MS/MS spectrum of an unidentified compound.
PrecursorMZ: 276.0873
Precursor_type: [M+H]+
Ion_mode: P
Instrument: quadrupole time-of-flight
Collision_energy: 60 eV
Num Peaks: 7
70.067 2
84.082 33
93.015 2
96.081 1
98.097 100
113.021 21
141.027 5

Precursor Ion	C12H16F2NO2S+
Fragments	113.021 C6H3F2+, 98.097 C6H12N+, 84.082 C5H10N+
Diagnostic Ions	84.082 = tetrahydropyridinium (piperidine type)
Formula	C12H15F2NO2S
Smiles	CC1CCN(S(=O)(=O)c2ccc(F)c(F)c2)CC1
